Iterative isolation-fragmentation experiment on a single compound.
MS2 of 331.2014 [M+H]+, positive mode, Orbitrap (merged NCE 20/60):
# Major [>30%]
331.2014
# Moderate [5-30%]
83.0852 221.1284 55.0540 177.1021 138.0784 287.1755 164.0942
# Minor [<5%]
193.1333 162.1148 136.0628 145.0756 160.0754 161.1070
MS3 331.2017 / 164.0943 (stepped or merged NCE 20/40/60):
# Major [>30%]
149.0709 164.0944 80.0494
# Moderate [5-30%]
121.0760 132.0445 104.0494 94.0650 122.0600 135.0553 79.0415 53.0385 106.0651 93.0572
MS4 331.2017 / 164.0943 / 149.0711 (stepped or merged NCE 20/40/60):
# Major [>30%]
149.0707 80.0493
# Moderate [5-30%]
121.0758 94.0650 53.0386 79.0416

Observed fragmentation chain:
C19H27N2O3+, minus C10H15O2 gives C9H12N2O+, minus CH3 gives C8H9N2O+
- What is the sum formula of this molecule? C19H26N2O3
- Structure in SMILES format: COc1cc(NC(=O)C2CCCCC2)ccc1N1CCCCC1=O
